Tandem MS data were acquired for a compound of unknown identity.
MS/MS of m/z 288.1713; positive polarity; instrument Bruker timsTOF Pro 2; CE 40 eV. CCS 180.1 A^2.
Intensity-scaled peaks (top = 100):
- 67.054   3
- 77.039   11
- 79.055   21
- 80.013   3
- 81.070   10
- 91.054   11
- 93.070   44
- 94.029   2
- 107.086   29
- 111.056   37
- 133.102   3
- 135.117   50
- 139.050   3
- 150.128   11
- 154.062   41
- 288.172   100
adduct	[M+H]+
formula	C16H21N3O2
smiles	Cn1nc(C(=O)NC2CC3CC2C2CCCC32)ccc1=O
